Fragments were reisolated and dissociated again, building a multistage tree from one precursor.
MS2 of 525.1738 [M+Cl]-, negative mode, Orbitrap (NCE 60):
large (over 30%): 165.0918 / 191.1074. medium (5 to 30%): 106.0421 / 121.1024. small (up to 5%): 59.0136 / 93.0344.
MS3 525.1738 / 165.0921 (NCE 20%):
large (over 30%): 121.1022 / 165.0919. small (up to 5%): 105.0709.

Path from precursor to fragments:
C22H34ClO12-, minus C12H21ClO10 gives C10H13O2-
1. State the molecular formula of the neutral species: C22H34O12
2. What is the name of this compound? jasminoside R
3. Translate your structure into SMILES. CC1=C(C(=O)OC2OC(COC3OC(CO)C(O)C(O)C3O)C(O)C(O)C2O)C(C)(C)CC=C1
